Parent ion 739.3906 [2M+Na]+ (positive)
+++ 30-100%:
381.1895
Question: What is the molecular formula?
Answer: C19H26N4O3
Question: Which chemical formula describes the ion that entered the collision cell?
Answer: C38H52N8NaO6+
Question: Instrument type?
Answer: Bruker timsTOF Pro 2
Question: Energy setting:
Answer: 20 eV
Question: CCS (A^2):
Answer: 264.4
